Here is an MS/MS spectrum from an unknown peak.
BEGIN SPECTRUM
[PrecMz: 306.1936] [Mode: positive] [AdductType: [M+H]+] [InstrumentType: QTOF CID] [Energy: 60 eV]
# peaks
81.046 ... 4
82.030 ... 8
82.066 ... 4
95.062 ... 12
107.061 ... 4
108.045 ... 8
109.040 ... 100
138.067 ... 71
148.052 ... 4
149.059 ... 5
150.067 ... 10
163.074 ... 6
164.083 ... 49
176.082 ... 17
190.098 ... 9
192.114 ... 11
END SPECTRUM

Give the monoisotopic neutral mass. 305.1852. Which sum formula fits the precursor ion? C15H24N5O2+. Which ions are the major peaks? 176.082 C9H10N3O+; 164.083 C8H10N3O+; 138.067 C6H8N3O+; 109.040 C5H5N2O+; 95.062 C5H7N2+. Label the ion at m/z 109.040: C5H5N2O+. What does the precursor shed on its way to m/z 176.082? C6H14N2O. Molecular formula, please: C15H23N5O2. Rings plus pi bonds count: 7. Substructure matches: amide; methoxy; primary amine; aniline nitrogen; piperidine; pyrrolidine; pyrimidine. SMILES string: COc1ccnc(N2CCC(C(=O)N3CCC(N)C3)CC2)n1.
